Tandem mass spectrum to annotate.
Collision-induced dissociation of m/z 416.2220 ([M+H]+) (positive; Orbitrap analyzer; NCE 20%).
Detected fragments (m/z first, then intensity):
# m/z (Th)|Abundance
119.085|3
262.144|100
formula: C27H29NO3
rdbe: 14
class: Quinolines and derivatives / Phenylquinolines
groups: ester, ketone, benzene ring
smiles: C1C(=O)C2=C(CC1(C)C)NC(C)=C(C(=O)OCC)C2c1ccc(-c2ccccc2)cc1
name: ITD-1
